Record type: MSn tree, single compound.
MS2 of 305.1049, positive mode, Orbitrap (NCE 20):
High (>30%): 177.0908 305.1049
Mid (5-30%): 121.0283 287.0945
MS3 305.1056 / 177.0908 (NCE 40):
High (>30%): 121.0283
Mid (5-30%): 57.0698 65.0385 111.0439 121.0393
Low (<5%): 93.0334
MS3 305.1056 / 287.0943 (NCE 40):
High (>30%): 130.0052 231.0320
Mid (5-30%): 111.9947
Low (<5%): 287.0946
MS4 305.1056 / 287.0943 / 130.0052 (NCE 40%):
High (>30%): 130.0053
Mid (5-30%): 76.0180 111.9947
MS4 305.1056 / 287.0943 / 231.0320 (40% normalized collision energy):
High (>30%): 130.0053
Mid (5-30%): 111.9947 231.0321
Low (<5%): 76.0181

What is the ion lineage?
C16H18ClN2O2+, minus C5H5ClN2 gives C11H13O2+
C16H18ClN2O2+, minus H2O gives C16H16ClN2O+, minus C4H8 gives C12H8ClN2O+
ADDUCT	[M+H]+
FORMULA	C16H17ClN2O2
NAME	4-butoxy-N-(5-chloropyridin-2-yl)benzamide
SMILES	CCCCOc1ccc(C(=O)Nc2ccc(Cl)cn2)cc1
